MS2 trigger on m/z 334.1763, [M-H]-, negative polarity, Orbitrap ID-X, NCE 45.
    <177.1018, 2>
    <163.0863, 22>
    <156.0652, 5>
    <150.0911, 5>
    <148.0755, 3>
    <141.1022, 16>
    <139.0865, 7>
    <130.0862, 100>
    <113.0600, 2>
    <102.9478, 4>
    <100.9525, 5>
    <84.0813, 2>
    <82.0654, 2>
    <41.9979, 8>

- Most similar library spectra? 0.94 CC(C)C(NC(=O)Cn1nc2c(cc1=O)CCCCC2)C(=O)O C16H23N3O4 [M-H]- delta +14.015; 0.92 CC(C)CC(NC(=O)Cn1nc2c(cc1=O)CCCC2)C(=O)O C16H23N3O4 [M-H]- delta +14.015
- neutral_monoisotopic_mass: 335.1845
- What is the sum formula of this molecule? C17H25N3O4
- Formula, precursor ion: C17H24N3O4-
- What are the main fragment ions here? 163.0863 C9H11N2O-, 130.0862 C6H12NO2-, 41.9979 CNO-
- Putative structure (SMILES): CC(C)CC(NC(=O)Cn1nc2c(cc1=O)CCCCC2)C(=O)O
